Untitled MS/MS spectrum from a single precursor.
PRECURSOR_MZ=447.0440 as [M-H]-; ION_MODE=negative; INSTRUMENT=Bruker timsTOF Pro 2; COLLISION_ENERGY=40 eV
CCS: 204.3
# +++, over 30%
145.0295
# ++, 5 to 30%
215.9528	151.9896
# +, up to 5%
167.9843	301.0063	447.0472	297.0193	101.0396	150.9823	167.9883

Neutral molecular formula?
C20H17ClN2O6S
Resolved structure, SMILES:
c1c(C(=O)Nc2cc(S(=O)(=O)N3CCOCC3)ccc2Cl)oc2ccccc2c1=O
